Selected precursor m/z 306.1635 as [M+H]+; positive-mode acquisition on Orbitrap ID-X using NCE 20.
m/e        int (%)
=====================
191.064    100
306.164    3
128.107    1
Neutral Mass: 305.1562
Candidate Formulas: C16H23N3OS (+0.1 ppm), C13H24FN3O2S (-3.6 ppm), C11H23F4N3S (+4.4 ppm); 8 CHNOPSFCl formulas within 5 ppm
Formula: C16H23N3OS
Precursor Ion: C16H24N3OS+
Groups: secondary amine, thiophene, pyrimidine
Smiles: Cc1nc(C)c2c(C)c(CNCC3CCCCO3)sc2n1
